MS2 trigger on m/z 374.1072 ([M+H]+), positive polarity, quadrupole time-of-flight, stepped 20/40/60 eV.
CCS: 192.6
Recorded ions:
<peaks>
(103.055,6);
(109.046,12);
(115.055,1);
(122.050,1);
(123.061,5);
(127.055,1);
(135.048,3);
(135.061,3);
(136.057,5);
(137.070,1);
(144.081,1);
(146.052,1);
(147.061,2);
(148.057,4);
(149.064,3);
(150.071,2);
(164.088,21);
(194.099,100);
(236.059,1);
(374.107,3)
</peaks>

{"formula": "C19H17ClFN3O2", "smiles": "Fc1ccccc1C1CN(Cc2nc(-c3cccc(Cl)c3)no2)CCO1"}
